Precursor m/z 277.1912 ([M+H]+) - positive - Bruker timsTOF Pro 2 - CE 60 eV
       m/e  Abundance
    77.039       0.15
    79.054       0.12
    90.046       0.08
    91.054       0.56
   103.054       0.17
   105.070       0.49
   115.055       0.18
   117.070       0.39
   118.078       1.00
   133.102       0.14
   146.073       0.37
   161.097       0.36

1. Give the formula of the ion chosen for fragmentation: C16H25N2O2+
2. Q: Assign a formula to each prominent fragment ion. 146.073 C10H10O+; 118.078 C9H10+; 117.070 C9H9+
3. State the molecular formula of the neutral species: C16H24N2O2
4. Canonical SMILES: CCCNC(=O)CNC(=O)c1ccc(C(C)(C)C)cc1
